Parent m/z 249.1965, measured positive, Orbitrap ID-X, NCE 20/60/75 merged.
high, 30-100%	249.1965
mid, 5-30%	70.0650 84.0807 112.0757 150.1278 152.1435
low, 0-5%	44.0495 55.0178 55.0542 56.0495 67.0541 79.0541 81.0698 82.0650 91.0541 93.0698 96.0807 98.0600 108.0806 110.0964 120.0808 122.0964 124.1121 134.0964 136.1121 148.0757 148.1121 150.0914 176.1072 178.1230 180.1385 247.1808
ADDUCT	[M+H]+
NEUTRAL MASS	248.1889
FORMULA	C15H24N2O
DIAGNOSTIC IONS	84.0807 = tetrahydropyridinium (piperidine type)
NP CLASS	Alkaloids / Lysine alkaloids
GROUPS	lactam; tertiary amine; piperidine
SMILES	C1CC2C3C(CCCN3C1)CN1C(=O)CCCC21
REPORTED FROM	Sophora flavescens, Sophora alopecuroides and 16 more
